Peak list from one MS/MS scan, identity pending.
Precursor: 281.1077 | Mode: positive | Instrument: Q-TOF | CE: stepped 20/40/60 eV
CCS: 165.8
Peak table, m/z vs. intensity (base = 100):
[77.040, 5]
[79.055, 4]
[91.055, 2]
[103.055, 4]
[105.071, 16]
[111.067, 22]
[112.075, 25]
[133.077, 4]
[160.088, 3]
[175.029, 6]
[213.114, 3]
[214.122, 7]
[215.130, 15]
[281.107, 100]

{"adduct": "[M+H]+", "neutral_mass": "280.0994", "precursor_ion": "C12H17N4O2S+", "fragments": "111.067 C4H7N4+, 105.071 C8H9+, 103.055 C8H7+, 77.040 C6H5+", "diagnostic_ions": "77.040 = phenyl", "formula": "C12H16N4O2S", "rdbe": "7", "groups": "aniline nitrogen; sulfonamide; benzene ring", "smiles": "CCc1n[nH]c(NS(=O)(=O)c2cc(C)ccc2C)n1", "name": "N-(3-ethyl-1H-1,2,4-triazol-5-yl)-2,5-dimethylbenzene-1-sulfonamide"}
